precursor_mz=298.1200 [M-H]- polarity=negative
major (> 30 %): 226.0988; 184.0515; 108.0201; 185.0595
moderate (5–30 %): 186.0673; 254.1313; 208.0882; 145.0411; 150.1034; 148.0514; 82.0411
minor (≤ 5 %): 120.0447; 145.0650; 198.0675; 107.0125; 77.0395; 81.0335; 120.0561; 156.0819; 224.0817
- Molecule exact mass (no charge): 299.1270
- Formulas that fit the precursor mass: C16H17N3O3 (+1.0 ppm), C14H19F2N3S (+1.7 ppm), C11H18ClN7O (+3.8 ppm), C16H17F4N (-8.1 ppm), C12H23ClFNO4 (-9.0 ppm); 32 CHNOPSFCl formulas within 10 ppm
- Empirical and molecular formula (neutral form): C16H17N3O3
- Which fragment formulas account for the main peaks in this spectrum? 226.0988 C13H12N3O-; 184.0515 C10H6N3O-; 108.0201 C4H2N3O-
- Molecular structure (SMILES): O=C(O)c1cccc(C(=O)Nc2ccnn2CC2CCC2)c1
- Which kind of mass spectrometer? Bruker timsTOF Pro 2
- Energy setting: 40 eV
- CCS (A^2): 173.4
